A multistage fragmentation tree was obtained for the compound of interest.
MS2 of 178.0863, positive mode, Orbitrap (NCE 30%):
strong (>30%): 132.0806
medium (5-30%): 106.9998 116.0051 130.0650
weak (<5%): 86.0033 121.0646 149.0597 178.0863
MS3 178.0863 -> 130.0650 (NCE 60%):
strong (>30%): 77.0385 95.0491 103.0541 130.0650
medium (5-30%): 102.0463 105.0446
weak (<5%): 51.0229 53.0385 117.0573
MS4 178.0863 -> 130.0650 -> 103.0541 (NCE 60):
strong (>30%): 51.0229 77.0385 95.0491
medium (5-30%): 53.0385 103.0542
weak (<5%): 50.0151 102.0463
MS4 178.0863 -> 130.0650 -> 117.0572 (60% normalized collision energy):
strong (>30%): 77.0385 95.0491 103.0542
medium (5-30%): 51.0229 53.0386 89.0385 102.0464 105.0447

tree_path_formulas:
C10H12NO2+ -(CH4O2)-> C9H8N+ -(CHN)-> C8H7+
C10H12NO2+ -(CH4O2)-> C9H8N+ -(CH)-> C8H7N+
Question: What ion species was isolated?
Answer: [M+H]+
Question: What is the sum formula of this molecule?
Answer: C10H11NO2
Question: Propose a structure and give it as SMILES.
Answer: c1cccc2c1CNCC2C(=O)O
